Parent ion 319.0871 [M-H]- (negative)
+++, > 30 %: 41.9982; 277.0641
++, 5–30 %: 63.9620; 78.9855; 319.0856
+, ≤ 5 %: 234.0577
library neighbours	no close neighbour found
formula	C14H16N4O3S
smiles	Cc1cc(-n2cccc2)c(S(C)(=O)=O)cc1C(=O)N=C(N)N
name	Eniporide
instrument	Orbitrap ID-X, MSn scans merged into one pseudo-MS2
collision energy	merged NCE 20/30/40/60
